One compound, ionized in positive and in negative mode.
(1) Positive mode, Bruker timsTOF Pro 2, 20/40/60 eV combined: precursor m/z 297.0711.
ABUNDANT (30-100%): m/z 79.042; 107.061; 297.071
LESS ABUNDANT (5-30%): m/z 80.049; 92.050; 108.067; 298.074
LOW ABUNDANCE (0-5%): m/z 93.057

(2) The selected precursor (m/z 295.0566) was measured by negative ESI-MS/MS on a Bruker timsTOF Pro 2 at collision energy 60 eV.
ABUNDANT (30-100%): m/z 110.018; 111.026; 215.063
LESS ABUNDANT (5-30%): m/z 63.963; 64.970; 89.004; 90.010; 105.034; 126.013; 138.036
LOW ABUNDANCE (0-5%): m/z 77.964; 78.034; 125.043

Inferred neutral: 296.0638 from 297.0711 as [M+H]+; 296.0639 from 295.0566 as [M-H]-
1. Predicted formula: C13H13FN2O3S
2. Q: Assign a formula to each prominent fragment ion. from the [M+H]+ precursor, 107.061 C6H7N2+; 93.057 C6H7N+; 92.050 C6H6N+; 80.049 C5H6N+; 79.042 C5H5N+
3. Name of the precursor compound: 4-fluoro-3-methoxy-N-[(pyridin-3-yl)methyl]benzene-1-sulfonamide
4. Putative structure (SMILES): COc1cc(S(=O)(=O)NCc2cccnc2)ccc1F
